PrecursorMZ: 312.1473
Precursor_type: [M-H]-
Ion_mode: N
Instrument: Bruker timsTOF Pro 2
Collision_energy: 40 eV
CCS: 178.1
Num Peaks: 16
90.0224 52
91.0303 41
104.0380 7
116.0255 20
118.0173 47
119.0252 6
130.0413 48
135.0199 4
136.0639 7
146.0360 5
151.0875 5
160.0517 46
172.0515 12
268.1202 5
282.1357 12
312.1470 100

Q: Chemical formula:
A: C16H19N5O2
Q: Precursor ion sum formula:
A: C16H18N5O2-
Q: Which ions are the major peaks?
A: 160.0517 C8H6N3O-; 130.0413 C7H4N3-; 90.0224 C5H2N2-
Q: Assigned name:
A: 4-[3-(1,3,5-trimethyl-1H-pyrazol-4-yl)morpholine-4-carbonyl]-1H-pyrrole-2-carbonitrile
Q: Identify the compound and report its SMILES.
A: Cc1nn(C)c(C)c1C1COCCN1C(=O)c1c[nH]c(C#N)c1
